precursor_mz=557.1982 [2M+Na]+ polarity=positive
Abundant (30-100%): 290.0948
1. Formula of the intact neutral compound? C12H17N3O2S
2. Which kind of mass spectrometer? Bruker timsTOF Pro 2
3. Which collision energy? stepped 20/40/60 eV
4. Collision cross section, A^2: 242.5
